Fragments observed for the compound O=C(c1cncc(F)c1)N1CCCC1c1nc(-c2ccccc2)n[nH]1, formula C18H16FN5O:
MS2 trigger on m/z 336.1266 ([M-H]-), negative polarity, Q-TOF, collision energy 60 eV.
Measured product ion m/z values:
strong (>30%): 184.0882 [C11H10N3-]
medium (5-30%): 183.0800 196.0888 116.0504 96.0256 [C5H3FN-] 158.0715 [C9H8N3-]
weak (<5%): 115.0416 102.0351 157.0645 156.0806 154.0650 194.0735
CCS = 179.9
